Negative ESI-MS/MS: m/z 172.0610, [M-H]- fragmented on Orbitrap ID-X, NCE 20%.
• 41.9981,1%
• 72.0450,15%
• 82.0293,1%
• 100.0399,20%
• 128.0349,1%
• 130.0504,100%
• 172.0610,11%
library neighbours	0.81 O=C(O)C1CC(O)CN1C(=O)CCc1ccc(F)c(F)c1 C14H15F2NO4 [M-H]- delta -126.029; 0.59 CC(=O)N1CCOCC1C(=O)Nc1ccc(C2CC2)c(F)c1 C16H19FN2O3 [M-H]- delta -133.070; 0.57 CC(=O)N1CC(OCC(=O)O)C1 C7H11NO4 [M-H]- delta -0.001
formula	C7H11NO4
rdbe	3
class	Amino acids, peptides, and analogues
smiles	CC(=O)N1CC(O)CC1C(=O)O
